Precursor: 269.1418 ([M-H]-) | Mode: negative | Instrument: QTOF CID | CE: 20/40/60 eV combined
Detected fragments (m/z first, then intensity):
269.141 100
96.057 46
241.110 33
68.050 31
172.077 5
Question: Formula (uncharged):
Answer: C15H18N4O
Question: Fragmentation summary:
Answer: 241.110 C13H13N4O-, 172.077 C11H10NO-, 96.057 C4H6N3-, 68.050 C4H6N-
Question: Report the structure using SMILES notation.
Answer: CCn1nncc1C(=O)NCC1Cc2ccccc2C1
